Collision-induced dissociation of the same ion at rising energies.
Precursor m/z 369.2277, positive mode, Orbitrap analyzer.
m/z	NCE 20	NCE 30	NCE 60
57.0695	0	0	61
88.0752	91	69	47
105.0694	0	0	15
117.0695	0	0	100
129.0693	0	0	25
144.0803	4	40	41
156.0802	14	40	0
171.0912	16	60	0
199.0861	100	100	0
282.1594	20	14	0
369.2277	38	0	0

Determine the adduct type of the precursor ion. [M+H]+. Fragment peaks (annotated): 282.1594 C17H20N3O+, 171.0912 C11H11N2+, 156.0802 C11H10N+, 144.0803 C10H10N+, 129.0693 C10H9+, 117.0695 C9H9+, 105.0694 C8H9+, 88.0752 C4H10NO+. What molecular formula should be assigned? C21H28N4O2. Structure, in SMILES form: Cc1ccc(C(CNc2oc(C(C)(C)C)nc2C#N)N2CCOCC2)cc1.
